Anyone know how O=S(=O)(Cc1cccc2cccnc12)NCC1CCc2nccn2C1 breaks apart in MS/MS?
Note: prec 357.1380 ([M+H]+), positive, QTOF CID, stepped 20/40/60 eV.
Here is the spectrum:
82.0525|0.08 = C4H6N2+
95.0605|0.09 = C5H7N2+
96.0681|0.10 = C5H8N2+
115.0543|0.04
121.0764|0.19 = C7H9N2+
122.0811|0.11
142.0657|0.87 = C10H8N+
151.1105|0.04
152.1189|0.19 = C8H14N3+
198.0709|0.04 = C8H12N3OS+
206.0272|0.05 = C10H8NO2S+
357.1384|1.00 = C18H21N4O2S+
Ion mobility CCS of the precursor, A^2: 178.2
